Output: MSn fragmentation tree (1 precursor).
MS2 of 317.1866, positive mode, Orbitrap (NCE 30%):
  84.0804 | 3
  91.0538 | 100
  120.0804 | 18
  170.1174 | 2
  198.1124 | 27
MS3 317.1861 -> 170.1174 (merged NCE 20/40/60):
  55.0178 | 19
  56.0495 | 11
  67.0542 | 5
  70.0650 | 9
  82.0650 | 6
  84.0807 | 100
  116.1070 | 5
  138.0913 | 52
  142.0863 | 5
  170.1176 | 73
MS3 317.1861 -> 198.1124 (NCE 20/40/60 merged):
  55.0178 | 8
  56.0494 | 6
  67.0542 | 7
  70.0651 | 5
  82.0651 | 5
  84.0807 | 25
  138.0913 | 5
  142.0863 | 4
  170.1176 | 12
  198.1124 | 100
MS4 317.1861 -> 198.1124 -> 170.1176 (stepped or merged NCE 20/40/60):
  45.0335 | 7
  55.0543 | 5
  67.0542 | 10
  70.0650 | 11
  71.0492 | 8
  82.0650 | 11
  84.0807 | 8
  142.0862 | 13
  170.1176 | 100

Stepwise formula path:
C18H25N2O3+ -(C9H9NO)-> C9H16NO2+
C18H25N2O3+ -(C8H9N)-> C10H16NO3+ -(CO)-> C9H16NO2+
1. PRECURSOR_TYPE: [M+H]+
2. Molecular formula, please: C18H24N2O3
3. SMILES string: COC1CCCN(C(=O)C2CC(=O)N(Cc3ccccc3)C2)C1
